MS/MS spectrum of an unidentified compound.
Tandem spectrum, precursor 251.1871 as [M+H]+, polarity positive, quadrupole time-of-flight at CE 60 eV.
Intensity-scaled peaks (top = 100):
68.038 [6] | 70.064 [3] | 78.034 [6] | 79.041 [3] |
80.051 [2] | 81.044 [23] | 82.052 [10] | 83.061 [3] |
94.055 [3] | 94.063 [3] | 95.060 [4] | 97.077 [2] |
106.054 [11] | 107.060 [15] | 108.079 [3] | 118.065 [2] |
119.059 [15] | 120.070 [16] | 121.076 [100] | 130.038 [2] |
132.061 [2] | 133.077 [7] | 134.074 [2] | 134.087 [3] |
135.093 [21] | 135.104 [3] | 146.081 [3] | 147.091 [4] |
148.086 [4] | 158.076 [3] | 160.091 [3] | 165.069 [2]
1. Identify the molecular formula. C13H22N4O
2. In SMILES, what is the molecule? C(C(=O)N(C)CC1CCn2ccnc2C1)N(C)C
